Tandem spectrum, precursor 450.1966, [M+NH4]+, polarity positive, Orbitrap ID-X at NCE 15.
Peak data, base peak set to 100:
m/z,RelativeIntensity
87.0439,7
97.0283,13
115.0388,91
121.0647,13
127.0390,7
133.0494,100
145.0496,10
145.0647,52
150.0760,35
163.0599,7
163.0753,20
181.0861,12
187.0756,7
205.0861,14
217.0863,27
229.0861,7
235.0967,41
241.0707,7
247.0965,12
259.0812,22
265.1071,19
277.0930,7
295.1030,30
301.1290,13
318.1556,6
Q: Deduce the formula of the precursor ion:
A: C19H32NO11+
Q: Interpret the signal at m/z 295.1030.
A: C11H19O9+
Q: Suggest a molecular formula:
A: C19H28O11
Q: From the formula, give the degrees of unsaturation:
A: 6
Q: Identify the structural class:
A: Organooxygen compounds / Carbohydrates and carbohydrate conjugates
Q: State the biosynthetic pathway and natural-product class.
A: Shikimates and Phenylpropanoids > Phenylethanoids (C6-C2) > Phenylethanoids
Q: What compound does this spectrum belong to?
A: Darendoside A
Q: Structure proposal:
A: OCC1OC(OCCc2ccc(O)cc2)C(OC2OCC(O)(CO)C2O)C(O)C1O
Q: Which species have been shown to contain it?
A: Scutellaria orientalis, Ajuga decumbens
